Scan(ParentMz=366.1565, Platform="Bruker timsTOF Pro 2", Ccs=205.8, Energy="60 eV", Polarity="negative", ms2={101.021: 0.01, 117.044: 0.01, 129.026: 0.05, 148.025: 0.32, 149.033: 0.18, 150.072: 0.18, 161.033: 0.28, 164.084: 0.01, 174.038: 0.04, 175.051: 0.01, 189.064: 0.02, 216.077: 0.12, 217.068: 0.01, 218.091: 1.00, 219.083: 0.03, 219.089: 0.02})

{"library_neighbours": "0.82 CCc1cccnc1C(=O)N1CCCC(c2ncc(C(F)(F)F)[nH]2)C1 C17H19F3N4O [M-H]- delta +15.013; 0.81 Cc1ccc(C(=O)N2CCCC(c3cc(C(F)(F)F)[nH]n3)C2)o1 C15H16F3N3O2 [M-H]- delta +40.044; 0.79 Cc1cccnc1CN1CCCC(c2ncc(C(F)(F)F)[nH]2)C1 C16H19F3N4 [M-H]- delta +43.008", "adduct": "[M-H]-", "formula": "C17H20F3N5O", "fragments": "218.091 C9H11F3N3-; 161.033 C6H4F3N2-; 149.033 C5H4F3N2-", "smiles": "O=C(C1CCc2[nH]ncc2C1)N1CCCC(c2cc(C(F)(F)F)[nH]n2)C1"}
